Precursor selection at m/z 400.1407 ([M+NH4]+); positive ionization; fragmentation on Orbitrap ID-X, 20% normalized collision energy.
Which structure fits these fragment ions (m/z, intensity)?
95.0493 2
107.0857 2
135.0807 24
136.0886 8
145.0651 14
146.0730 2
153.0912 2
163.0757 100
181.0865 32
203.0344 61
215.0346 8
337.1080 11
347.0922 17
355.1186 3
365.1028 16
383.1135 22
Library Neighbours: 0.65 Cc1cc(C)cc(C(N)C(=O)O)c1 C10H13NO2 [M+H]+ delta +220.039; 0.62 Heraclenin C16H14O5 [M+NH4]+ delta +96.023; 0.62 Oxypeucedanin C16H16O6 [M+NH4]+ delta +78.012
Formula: C21H18O7
Precursor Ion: C21H22NO7+
Fragments: 383.1135 C21H19O7+, 365.1028 C21H17O6+, 347.0922 C21H15O5+, 203.0344 C11H7O4+, 181.0865 C10H13O3+, 163.0757 C10H11O2+, 145.0651 C10H9O+, 135.0807 C9H11O+
Groups: lactone; benzene ring; furan; epoxide
Smiles: CC1=CC(CC2(C)OC2COc2c3occc3cc3ccc(=O)oc23)OC1=O
Name: 2',3'-Epoxyindicolactone
